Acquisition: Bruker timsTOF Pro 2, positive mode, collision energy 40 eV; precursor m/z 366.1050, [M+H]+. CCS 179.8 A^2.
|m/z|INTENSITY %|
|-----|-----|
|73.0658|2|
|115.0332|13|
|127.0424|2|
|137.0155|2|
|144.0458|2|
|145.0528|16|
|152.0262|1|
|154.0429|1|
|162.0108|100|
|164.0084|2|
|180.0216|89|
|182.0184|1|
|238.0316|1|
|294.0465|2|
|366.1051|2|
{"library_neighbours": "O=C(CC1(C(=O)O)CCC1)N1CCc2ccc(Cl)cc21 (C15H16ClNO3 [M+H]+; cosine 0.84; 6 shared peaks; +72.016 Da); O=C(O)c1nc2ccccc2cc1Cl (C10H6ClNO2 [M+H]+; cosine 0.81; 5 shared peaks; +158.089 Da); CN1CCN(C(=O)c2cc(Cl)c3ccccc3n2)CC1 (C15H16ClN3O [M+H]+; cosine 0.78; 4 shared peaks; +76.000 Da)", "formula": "C17H20ClN3O2S", "smiles": "CCc1nnsc1C(=O)N1CC(c2ccccc2Cl)OCC1(C)C"}
